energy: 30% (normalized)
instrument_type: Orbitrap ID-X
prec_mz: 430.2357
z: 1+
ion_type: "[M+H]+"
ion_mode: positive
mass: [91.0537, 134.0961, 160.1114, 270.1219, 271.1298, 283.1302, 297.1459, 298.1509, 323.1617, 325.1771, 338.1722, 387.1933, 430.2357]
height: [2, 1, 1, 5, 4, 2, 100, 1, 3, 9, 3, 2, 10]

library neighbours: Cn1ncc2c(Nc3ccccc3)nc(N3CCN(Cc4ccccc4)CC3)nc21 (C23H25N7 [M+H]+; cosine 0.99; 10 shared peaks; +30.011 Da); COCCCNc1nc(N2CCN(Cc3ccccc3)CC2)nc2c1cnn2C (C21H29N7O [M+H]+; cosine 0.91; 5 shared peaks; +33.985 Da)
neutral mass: 429.2277
candidate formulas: C26H30F3NO (+1.1 ppm), C24H27N7O (+1.7 ppm), C18H29F2N7O3 (-3.7 ppm); 47 CHNOPSFCl formulas within 5 ppm
formula: C24H27N7O
precursor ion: C24H28N7O+
diagnostic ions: 91.0537 = benzyl/tropylium
smiles: COc1ccc(Nc2nc(N3CCN(Cc4ccccc4)CC3)nc3c2cnn3C)cc1
